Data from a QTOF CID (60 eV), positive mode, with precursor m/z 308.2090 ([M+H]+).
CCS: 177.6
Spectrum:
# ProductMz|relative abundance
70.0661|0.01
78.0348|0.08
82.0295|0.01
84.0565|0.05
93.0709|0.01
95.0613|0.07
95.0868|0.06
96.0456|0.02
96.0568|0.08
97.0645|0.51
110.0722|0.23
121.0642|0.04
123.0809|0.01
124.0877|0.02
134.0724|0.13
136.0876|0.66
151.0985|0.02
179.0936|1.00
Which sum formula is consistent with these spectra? C15H25N5O2. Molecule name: 1-[(4,4-dimethyloxolan-2-yl)methyl]-3-{2-methyl-5H,6H,7H,8H-[1,2,4]triazolo[1,5-a]pyridin-6-yl}urea. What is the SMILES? Cc1nc2n(n1)CC(NC(=O)NCC1CC(C)(C)CO1)CC2.
